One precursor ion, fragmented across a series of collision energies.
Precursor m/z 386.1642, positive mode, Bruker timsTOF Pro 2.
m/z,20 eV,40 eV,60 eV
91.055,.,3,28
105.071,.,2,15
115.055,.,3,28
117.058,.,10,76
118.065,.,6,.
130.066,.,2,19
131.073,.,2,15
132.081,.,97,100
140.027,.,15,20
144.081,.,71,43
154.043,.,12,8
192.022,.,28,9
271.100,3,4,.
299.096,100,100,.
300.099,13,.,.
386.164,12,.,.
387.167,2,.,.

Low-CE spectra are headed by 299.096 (C17H16ClN2O+); high-CE spectra are headed by 132.081 (C9H10N+).
Question: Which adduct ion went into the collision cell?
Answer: [M+H]+
Question: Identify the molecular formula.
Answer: C21H24ClN3O2
Question: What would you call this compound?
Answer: 1-(3-chlorophenyl)-3-({2-[(morpholin-4-yl)methyl]phenyl}amino)pyrrolidin-2-one
Question: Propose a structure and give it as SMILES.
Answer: O=C1C(Nc2ccccc2CN2CCOCC2)CCN1c1cccc(Cl)c1
